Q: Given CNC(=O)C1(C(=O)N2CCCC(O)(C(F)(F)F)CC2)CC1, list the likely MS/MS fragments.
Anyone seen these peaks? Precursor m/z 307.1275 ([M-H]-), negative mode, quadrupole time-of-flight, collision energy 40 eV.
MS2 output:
68.996 21 CF3-
84.045 100 C4H6NO-
95.050 16 C6H7O-
98.061 55 C5H8NO-
110.060 3 C6H8NO-
112.076 3 C6H10NO-
123.056 7 C6H7N2O-
124.040 2 C6H6NO2-
124.077 6
141.067 83 C6H9N2O2-
152.072 10 C8H10NO2-
152.089 2
160.077 5 C10H10NO-
162.093 31 C10H12NO-
180.103 38 C10H14NO2-
237.125 57 C12H17N2O3-
Ion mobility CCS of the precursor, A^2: 170.7
